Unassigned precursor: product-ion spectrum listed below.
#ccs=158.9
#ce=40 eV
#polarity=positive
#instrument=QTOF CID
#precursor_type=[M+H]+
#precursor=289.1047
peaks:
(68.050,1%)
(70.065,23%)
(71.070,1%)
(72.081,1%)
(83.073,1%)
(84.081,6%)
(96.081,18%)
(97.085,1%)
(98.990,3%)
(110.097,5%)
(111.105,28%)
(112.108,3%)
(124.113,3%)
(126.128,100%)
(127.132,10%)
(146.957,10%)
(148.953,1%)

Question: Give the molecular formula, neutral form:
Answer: C12H20N2O2S2
Question: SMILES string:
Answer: CC(C)(CN1CCCC1)NS(=O)(=O)c1cccs1
Question: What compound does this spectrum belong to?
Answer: N-[2-methyl-1-(pyrrolidin-1-yl)propan-2-yl]thiophene-2-sulfonamide
